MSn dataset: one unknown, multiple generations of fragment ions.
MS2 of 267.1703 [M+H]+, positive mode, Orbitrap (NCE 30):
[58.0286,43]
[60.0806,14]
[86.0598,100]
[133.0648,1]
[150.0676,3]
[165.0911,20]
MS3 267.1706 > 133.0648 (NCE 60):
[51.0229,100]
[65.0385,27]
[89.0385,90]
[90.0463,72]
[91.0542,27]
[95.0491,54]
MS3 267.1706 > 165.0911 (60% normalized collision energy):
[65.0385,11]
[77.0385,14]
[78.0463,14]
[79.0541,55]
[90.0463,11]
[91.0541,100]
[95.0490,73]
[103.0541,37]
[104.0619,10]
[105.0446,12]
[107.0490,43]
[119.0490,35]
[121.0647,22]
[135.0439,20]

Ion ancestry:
C14H23N2O3+ -(C5H14N2O2)-> C9H9O+
C14H23N2O3+ -(C4H10N2O)-> C10H13O2+
Formula	C14H22N2O3
Smiles	CCN(C)C(=O)NCCc1ccc(OC)c(OC)c1
